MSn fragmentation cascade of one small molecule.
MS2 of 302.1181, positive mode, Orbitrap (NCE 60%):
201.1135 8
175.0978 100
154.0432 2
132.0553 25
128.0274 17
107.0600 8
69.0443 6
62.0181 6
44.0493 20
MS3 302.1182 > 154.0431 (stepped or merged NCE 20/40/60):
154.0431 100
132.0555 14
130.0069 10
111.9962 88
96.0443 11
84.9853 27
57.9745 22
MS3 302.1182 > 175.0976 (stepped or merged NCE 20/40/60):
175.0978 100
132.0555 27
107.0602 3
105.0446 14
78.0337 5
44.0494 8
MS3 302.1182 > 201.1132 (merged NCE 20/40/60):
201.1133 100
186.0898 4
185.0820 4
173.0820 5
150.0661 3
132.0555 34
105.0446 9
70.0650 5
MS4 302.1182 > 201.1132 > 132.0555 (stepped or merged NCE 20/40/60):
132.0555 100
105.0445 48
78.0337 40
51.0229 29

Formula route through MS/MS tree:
C13H16N7S+ -(C7H8N4)-> C6H8N3S+
C13H16N7S+ -(C4H5N3S)-> C9H11N4+
C13H16N7S+ -(C2H3N3S)-> C11H13N4+ -(C4H7N)-> C7H6N3+
Which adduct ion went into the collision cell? [M+H]+. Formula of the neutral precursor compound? C13H15N7S. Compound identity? 1-{7-methyl-7H-pyrrolo[2,3-d]pyrimidin-4-yl}-4-(1,2,5-thiadiazol-3-yl)piperazine. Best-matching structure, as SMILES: Cn1ccc2c(N3CCN(c4cnsn4)CC3)ncnc21.
